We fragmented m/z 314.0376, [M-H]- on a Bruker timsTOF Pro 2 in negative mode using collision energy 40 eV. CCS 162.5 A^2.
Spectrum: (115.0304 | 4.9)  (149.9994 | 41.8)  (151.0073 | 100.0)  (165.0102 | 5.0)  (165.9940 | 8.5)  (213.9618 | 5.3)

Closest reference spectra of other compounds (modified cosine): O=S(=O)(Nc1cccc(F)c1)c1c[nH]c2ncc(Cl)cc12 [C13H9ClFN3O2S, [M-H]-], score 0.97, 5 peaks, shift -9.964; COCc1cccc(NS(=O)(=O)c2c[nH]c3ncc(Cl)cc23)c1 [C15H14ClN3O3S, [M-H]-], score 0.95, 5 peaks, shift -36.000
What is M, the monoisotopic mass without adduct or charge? 315.0444
Formulas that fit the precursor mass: C11H11F5NO2P (+0.4 ppm), C11H6FN9S (-0.7 ppm), C12H14ClN3O3S (+1.4 ppm), C13H7ClFN7 (+4.2 ppm), C9H12ClF2N3O5 (+4.8 ppm); 68 CHNOPSFCl formulas within 10 ppm
Give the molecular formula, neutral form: C12H14ClN3O3S
Fragmentation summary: 213.9618 C7H3ClN2O2S-; 151.0073 C7H4ClN2-; 115.0304 C7H3N2-
Structure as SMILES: C=CC(COC)NS(=O)(=O)c1c[nH]c2ncc(Cl)cc12
Molecule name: 5-chloro-N-(1-methoxybut-3-en-2-yl)-1H-pyrrolo[2,3-b]pyridine-3-sulfonamide
